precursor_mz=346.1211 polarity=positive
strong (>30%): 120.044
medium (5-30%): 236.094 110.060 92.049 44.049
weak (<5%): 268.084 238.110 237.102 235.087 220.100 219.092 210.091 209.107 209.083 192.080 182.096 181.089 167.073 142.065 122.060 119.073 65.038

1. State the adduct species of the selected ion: [M+H]+
2. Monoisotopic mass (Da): 345.1147
3. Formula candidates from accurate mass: C12H19F4N3O2S (+1.2 ppm), C17H19N3O3S (-2.6 ppm), C17H16F5NO (-4.0 ppm); 38 CHNOPSFCl formulas within 5 ppm
4. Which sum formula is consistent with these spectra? C17H19N3O3S
5. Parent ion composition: C17H20N3O3S+
6. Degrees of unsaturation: 10
7. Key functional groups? amide, sulfonamide, benzene ring, pyridine
8. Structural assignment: Cc1ccc(C(=O)N2CCc3ccc(S(=O)(=O)N(C)C)cc32)cn1
9. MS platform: Orbitrap ID-X
10. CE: NCE 60%
